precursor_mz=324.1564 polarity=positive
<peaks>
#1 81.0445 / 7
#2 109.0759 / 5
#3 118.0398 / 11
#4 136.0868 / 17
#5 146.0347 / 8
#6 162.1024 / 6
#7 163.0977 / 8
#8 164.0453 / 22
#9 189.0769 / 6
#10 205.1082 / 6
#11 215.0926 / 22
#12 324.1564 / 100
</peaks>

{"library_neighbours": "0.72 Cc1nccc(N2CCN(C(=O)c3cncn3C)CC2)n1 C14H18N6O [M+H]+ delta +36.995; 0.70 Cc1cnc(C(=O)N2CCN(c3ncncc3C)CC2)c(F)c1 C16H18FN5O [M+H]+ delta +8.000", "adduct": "[M+H]+", "candidate_formulas": "C16H17N7O (-1.0 ppm), C21H19F2N (+1.8 ppm), C11H17F4N7 (+3.0 ppm), C13H26FN3OS2 (-3.1 ppm), C13H18FN7O2 (-4.6 ppm); 16 CHNOPSFCl formulas within 5 ppm", "formula": "C16H17N7O", "fragments": "215.0926 C11H11N4O+; 136.0868 C7H10N3+; 118.0398 C6H4N3+", "smiles": "Cc1cncnc1N1CCN(C(=O)c2ccc3nccn3n2)CC1", "instrument": "Orbitrap ID-X", "collision_energy": "merged NCE 20/45/60"}
